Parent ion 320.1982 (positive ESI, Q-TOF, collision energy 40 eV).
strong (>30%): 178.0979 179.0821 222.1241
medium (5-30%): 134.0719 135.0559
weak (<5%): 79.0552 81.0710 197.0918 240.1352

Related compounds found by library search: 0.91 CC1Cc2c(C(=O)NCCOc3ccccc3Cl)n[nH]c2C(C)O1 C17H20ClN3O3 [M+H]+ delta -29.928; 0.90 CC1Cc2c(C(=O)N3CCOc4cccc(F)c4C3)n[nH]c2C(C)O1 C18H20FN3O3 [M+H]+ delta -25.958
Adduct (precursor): [M+H]+
Write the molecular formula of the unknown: C17H25N3O3
Connectivity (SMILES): CC1Cc2c(C(=O)N3CCOCCC34CCC4)n[nH]c2C(C)O1
